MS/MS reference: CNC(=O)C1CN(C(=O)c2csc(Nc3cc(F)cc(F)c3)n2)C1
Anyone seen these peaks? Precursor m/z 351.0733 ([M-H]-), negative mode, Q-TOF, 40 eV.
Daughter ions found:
dominant at m/z 153.0270.
intermediate at m/z 113.0146, 169.9873, 177.0261, 211.0146 [C9H5F2N2S-], 220.0332, 266.0197 [C14H5FN3S-].
minor at m/z 238.0265 [C10H6F2N3S-], 254.0186 [C13H5FN3S-], 305.1033, 351.0730 [C15H13F2N4O2S-].
Ion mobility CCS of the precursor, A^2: 177.0
